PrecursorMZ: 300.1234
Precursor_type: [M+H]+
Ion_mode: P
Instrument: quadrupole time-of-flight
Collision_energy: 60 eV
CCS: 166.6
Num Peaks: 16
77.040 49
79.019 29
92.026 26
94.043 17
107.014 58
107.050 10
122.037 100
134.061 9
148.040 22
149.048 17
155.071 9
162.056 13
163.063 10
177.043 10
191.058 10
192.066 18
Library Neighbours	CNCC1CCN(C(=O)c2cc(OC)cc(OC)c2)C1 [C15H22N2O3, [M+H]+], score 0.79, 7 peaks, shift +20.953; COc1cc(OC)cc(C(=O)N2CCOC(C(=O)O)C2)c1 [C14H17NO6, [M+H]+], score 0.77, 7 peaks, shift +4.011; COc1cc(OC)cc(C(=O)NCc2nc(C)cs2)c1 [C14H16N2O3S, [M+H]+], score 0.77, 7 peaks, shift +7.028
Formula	C17H17NO4
Fragments	122.037 C7H6O2+; 92.026 C6H4O+; 77.040 C6H5+
Smiles	COc1cc(OC)cc(N2C(=O)C3C4C=CC(C4)C3C2=O)c1
Name	4-(3,5-dimethoxyphenyl)-4-azatricyclo[5.2.1.0,2,6]dec-8-ene-3,5-dione
